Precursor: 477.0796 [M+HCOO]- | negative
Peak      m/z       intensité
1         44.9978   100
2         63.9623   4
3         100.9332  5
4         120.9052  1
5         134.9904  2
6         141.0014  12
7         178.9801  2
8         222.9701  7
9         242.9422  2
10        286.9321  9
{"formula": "C19H21BrN4O3", "smiles": "COc1ccc(N2CC(C(=O)N3CC(Cn4cc(Br)cn4)C3)CC2=O)cc1", "instrument": "Orbitrap ID-X, MSn scans merged into one pseudo-MS2", "collision_energy": "stepped or merged NCE 15/20/40/60"}
